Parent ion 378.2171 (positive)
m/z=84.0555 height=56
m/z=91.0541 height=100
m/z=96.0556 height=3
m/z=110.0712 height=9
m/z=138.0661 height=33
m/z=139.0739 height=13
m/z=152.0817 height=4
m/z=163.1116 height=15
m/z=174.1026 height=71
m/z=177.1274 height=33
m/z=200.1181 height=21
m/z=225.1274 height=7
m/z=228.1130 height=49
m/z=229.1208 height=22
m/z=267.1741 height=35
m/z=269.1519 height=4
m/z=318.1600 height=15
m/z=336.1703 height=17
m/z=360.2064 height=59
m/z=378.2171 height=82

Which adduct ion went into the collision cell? [M+H]+. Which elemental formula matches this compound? C23H27N3O2. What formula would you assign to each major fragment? 360.2064 C23H26N3O+, 228.1130 C13H14N3O+, 174.1026 C10H12N3+, 91.0541 C7H7+, 84.0555 C3H6N3+. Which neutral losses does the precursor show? H2O (water) to 360.2064. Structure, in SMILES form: Cc1ccc(C(C)C)c(OC(C)C(=O)Nc2ccnn2Cc2ccccc2)c1. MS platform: Orbitrap ID-X. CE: NCE 20%.
